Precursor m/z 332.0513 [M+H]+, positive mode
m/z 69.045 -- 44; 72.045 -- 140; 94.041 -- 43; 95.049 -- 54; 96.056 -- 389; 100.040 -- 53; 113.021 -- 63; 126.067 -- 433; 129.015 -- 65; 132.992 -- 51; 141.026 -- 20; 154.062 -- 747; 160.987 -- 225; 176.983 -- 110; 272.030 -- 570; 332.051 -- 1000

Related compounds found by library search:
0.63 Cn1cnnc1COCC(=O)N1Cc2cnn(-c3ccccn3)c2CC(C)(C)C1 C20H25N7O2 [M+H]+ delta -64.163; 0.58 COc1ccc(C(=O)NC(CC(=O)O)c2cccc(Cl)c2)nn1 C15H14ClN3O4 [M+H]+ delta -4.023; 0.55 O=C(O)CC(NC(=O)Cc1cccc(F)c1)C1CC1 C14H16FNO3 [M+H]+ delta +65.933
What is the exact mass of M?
331.0438
Formula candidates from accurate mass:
C10H5F4N7O2 (-0.2 ppm), C12H11F2N3O4S (+0.6 ppm), C7H14F4NO7P (-1.1 ppm), C15H10FN3O3S (+4.0 ppm), C17H8F3NO3 (-4.8 ppm); 93 CHNOPSFCl formulas within 10 ppm
Composition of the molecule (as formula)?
C12H11F2N3O4S
Ring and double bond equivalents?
8
Give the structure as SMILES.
COC(=O)Cn1cc(NS(=O)(=O)c2ccc(F)cc2F)cn1
Which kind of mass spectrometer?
Bruker timsTOF Pro 2
Which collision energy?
20/40/60 eV combined
Collision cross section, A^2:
170.9
